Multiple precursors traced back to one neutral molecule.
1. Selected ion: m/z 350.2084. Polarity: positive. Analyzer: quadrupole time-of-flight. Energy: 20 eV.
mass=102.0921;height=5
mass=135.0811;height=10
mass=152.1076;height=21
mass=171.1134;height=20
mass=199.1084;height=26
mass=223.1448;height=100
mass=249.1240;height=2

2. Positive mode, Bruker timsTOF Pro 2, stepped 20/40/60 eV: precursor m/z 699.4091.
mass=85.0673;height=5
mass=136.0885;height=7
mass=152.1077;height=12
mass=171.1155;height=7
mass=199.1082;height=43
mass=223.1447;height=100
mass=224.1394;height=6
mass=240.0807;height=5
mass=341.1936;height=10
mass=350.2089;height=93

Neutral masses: 349.2011 from 350.2084 as [M+H]+, 349.2009 from 699.4091 as [2M+H]+.
Formula: C18H27N3O4
Fragments: from the [2M+H]+ precursor, 350.2089 C18H28N3O4+, 223.1447 C12H19N2O2+, 199.1082 C9H15N2O3+, 152.1077 C9H14NO+, 136.0885 C7H10N3+
Smiles: COc1ccc(CCNC(=O)C(C)NC(=O)NCC2CCCO2)cc1
